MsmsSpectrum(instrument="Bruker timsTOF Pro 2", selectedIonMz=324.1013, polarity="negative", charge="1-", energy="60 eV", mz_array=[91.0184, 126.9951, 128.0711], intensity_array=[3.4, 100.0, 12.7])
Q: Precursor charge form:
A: [M-H]-
Q: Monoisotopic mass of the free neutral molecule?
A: 325.1081
Q: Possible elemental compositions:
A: C16H20ClNO4 (+1.5 ppm), C10H12F5N7 (+3.5 ppm), C14H16FN3O5 (+3.6 ppm), C17H21ClFNS (+5.7 ppm); 56 CHNOPSFCl formulas within 10 ppm
Q: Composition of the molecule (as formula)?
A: C16H20ClNO4
Q: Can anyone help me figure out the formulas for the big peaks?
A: 128.0711 C6H10NO2-, 126.9951 C6H4ClO-, 91.0184 C6H3O-
Q: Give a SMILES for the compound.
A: c1(OCCCC(=O)N2CCCC(C(=O)O)C2)ccccc1Cl
